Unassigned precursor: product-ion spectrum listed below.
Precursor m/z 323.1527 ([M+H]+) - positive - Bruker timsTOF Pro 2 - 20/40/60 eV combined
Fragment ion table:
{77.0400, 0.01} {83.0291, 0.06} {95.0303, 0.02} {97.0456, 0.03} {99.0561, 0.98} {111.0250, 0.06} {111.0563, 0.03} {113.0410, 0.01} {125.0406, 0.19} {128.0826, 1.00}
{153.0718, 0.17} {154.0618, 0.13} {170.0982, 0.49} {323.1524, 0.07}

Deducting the [M+H]+ adduct from the precursor gives 323.1527 - 1.0073 = 322.1454 Da.
Formula: C15H19FN4O3, +4.1 ppm, RDBE 8 (one of 38 candidates at 10 ppm).
Assigned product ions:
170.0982 C9H13FNO+, loss of C6H7N3O2
153.0718 C9H10FO+, loss of C6H10N4O2
128.0826 C5H10N3O+, loss of C10H10FNO2
125.0406 C7H6FO+, loss of C8H14N4O2
99.0561 C4H7N2O+, loss of C11H13FN2O2
Verdict: Cc1noc(CCNC(=O)NC(C)COc2ccccc2F)n1 (formula C15H19FN4O3).
